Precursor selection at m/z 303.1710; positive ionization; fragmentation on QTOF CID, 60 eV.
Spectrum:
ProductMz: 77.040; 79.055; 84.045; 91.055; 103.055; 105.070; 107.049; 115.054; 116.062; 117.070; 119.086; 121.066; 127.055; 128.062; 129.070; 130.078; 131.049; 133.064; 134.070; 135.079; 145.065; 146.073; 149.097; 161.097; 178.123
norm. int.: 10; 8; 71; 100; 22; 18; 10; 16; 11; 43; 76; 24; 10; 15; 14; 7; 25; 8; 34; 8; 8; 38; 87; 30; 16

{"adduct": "[M+H]+", "neutral_mass": "302.1630", "precursor_ion": "C17H23N2O3+", "fragments": "161.097 C11H13O+, 149.097 C10H13O+, 146.073 C10H10O+, 131.049 C9H7O+, 119.086 C9H11+, 117.070 C9H9+, 91.055 C7H7+, 84.045 C4H6NO+", "diagnostic_ions": "91.055 = benzyl/tropylium", "formula": "C17H22N2O3", "rdbe": "8", "groups": "amide, lactam, methoxy, benzene ring", "smiles": "c1cc2c(c(OC)c1)CCN(C(=O)CC1CCC(=O)N1)CC2"}
